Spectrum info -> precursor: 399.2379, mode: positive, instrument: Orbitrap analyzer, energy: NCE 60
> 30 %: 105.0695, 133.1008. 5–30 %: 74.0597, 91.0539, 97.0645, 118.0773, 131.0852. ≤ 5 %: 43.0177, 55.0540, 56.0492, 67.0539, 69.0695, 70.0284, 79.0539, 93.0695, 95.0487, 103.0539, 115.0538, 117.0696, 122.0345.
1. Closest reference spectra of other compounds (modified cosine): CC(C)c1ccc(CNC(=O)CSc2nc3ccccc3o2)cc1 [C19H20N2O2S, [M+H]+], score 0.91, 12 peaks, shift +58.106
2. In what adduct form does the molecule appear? [M+H]+
3. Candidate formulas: C22H30N4O3 (-2.9 ppm), C15H35N4O6P (+3.0 ppm), C19H40Cl2N2S (+4.3 ppm), C20H37F3S2 (+4.4 ppm), C19H39FO3S2 (-4.6 ppm); 33 CHNOPSFCl formulas within 5 ppm
4. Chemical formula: C22H30N4O3
5. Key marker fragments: 91.0539 = benzyl/tropylium
6. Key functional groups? urea, benzene ring, morpholine, pyrazole
7. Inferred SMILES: n1ccc(NC(=O)N2CCOC3(CCCOC3)C2)n1Cc1ccc(C(C)C)cc1
